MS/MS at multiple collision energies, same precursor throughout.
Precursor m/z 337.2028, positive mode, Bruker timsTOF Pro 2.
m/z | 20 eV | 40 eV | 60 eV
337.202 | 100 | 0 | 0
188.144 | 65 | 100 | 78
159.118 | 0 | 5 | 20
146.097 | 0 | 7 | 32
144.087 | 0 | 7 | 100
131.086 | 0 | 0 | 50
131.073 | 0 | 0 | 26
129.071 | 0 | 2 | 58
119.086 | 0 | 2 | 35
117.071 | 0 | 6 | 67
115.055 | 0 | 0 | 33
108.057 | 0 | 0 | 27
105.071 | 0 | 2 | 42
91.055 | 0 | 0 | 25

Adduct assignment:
[M+H]+
Peak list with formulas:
188.144 C13H18N+, 159.118 C12H15+, 146.097 C10H12N+, 131.086 C10H11+, 131.073 C9H9N+, 129.071 C10H9+, 119.086 C9H11+, 117.071 C9H9+
Suggest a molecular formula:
C20H24N4O
Structure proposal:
CC(C)c1cccc2c1CCN(Cc1cc(-c3cnn(C)c3)no1)C2
